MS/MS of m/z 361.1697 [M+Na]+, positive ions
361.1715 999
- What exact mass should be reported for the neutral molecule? 338.1806
- Predicted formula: C18H24F2N2O2
- Instrument: Orbitrap ID-X
- Energy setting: NCE 20
